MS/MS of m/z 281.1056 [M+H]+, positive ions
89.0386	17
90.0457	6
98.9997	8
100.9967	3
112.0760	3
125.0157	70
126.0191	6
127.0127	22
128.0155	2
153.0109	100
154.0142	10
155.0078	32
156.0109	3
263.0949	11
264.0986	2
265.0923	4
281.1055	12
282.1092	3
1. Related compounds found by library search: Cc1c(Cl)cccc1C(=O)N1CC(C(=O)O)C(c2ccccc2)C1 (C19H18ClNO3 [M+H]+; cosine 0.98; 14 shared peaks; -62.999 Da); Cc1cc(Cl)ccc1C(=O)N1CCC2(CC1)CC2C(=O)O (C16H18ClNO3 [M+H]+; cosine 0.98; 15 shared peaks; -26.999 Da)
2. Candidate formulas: C14H17ClN2O2 (+1.7 ppm), C10H18FN2O4P (-1.8 ppm), C12H16N4O2S (-3.8 ppm), C7H11F3N8O (-8.8 ppm); 31 CHNOPSFCl formulas within 10 ppm
3. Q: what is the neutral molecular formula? C14H17ClN2O2
4. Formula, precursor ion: C14H18ClN2O2+
5. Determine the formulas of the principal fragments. 263.0949 C14H16ClN2O+, 153.0109 C8H6ClO+, 125.0157 C7H6Cl+, 112.0760 C6H10NO+, 89.0386 C7H5+
6. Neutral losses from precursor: H2O (water) to 263.0949
7. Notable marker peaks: 125.0157 = chlorobenzyl
8. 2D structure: Cc1c(Cl)cccc1C(=O)NCC1CCCC(=O)N1
9. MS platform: Bruker timsTOF Pro 2
10. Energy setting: 20/40/60 eV combined
11. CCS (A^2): 167.7
